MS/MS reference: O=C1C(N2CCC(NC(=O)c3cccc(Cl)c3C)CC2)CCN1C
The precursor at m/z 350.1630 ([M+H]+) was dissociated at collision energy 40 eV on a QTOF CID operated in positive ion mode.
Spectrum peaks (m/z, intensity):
Intense [>30%]: 127.087 [C6H11N2O+], 153.011 [C8H6ClO+] | Moderate [5-30%]: 99.092 [C5H11N2+], 110.097 [C7H12N+], 125.016 [C7H6Cl+], 181.134 [C10H17N2O+], 236.084 [C13H15ClNO+], 279.127 [C15H20ClN2O+]
